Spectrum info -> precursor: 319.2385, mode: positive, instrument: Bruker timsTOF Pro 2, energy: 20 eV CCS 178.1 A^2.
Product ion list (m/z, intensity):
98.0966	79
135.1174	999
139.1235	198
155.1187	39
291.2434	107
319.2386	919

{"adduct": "[M+H]+", "neutral_mass": "318.2307", "fragments": "291.2434 C18H31N2O+, 155.1187 C8H15N2O+, 139.1235 C8H15N2+, 135.1174 C10H15+, 98.0966 C6H12N+", "neutral_losses": "CO (carbon monoxide) to 291.2434", "formula": "C19H30N2O2", "smiles": "CC(=O)NCC1CCN(C(=O)C23CC4CC(CC(C4)C2)C3)CC1"}
